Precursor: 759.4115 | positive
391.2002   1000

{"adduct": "[2M+Na]+", "neutral_mass": "368.2100", "formula": "C22H28N2O3", "instrument": "Bruker timsTOF Pro 2", "collision_energy": "20/40/60 eV combined", "ccs": "273.7"}
